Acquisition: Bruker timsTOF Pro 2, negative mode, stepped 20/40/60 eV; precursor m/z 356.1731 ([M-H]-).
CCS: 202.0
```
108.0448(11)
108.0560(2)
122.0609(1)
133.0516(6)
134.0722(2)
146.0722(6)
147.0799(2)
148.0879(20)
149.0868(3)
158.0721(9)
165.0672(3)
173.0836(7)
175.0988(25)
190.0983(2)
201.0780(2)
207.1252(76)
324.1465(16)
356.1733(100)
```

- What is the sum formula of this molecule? C18H23N5O3
- Annotation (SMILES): COC1CC(c2nc(C3CC3)n[nH]2)N(C(=O)Cn2ccc(C)cc2=O)C1
